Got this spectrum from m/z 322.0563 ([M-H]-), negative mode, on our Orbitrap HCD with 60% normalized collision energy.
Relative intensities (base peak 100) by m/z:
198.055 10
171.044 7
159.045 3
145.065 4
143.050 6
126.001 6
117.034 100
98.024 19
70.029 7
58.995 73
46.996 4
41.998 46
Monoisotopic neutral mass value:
323.0650
Fragmentation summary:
198.055 C12H8NO2-; 171.044 C11H7O2-; 126.001 C5H4NOS-; 117.034 C8H5O-; 98.024 C4H4NO2-; 70.029 C3H4NO-; 58.995 C2H3S-; 41.998 CNO-
Annotate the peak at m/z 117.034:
C8H5O-
To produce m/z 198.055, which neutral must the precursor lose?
C3H8OS2
Which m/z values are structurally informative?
41.998 = cyanate
Molecular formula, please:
C15H17NO3S2
Suggested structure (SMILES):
O=C(NCC1(O)CSCCSC1)c1cc2ccccc2o1
Which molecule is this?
N-[(6-Hydroxy-1,4-dithiepan-6-yl)methyl]-1-benzofuran-2-carboxamide
